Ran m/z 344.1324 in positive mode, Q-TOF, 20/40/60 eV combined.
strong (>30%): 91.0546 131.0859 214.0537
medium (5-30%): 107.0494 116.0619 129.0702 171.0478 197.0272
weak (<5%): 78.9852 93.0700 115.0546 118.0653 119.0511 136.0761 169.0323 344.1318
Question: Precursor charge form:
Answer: [M+H]+
Question: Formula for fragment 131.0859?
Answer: C10H11+
Question: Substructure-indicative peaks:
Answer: 91.0546 = benzyl/tropylium
Question: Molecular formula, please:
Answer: C19H21NO3S
Question: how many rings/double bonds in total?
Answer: 10
Question: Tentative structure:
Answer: Cc1ccc(S(C)(=O)=O)cc1C(=O)NC1(C)Cc2ccccc2C1
Question: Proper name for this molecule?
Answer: 5-methanesulfonyl-2-methyl-N-(2-methyl-2,3-dihydro-1H-inden-2-yl)benzamide
